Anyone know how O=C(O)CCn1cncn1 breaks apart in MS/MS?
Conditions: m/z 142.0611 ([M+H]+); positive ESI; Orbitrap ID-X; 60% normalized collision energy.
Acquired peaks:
73.0281,"3"(C3H5O2+) 70.0396,"100"(C2H4N3+) 55.0176,"2"(C3H3O+) 45.0333,"6"(C2H5O+) 43.0289,"14" 43.0177,"4"(C2H3O+)
